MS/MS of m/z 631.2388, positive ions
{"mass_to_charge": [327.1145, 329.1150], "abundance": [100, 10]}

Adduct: [2M+Na]+
Formula: C16H20N2O2S
Instrument: Bruker timsTOF Pro 2
Collision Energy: 20/40/60 eV combined
Ccs: 257.4
